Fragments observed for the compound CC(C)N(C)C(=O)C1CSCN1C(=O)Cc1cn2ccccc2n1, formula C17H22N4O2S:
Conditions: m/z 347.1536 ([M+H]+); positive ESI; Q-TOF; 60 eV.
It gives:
78.0342  9%; 88.0218  4%; 105.0454  29%; 131.0613  100%; 159.0560  15%; 171.0561  2%
Ion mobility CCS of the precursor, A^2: 179.7
